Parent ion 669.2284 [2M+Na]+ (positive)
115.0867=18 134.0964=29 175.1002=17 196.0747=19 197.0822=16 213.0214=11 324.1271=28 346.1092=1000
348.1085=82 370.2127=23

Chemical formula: C16H21NO4S. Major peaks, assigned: 346.1092 C16H21NNaO4S+. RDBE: 7. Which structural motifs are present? amide; sulfone; benzene ring. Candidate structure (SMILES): O=C(CS(=O)(=O)CC1CCCO1)N1CCCc2ccccc21. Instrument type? Bruker timsTOF Pro 2. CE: 60 eV. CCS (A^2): 259.6.
